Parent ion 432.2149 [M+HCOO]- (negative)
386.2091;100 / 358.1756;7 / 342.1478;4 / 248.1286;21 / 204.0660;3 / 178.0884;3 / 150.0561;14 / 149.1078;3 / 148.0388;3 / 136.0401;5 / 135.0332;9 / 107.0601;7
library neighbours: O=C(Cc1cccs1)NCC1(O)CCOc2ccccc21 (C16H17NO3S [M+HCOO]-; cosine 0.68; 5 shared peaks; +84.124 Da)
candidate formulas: C21H29N3O4 (+2.3 ppm), C16H30ClN7O2 (+4.5 ppm), C16H29F4N3O3 (+5.7 ppm), C16H35F2N3OS2 (-5.8 ppm); 56 CHNOPSFCl formulas within 10 ppm
formula: C21H29N3O4
smiles: CCOc1ccc(CNC(=O)C2CCOC2c2ccnn2C(C)C)cc1OC
instrument: Bruker timsTOF Pro 2
collision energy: 20/40/60 eV combined
ccs: 205.8
